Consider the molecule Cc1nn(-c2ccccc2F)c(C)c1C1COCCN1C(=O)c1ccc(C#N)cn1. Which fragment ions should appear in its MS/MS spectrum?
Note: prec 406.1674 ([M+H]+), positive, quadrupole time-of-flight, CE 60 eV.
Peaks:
above 30% of base peak: m/z 103.0295
5-30%: m/z 121.0404 / 130.0404 / 131.0247 / 136.0562 / 162.0719 / 203.0987 / 233.1093
below 5%: m/z 76.0185 / 85.0528 / 148.0568 / 191.0991
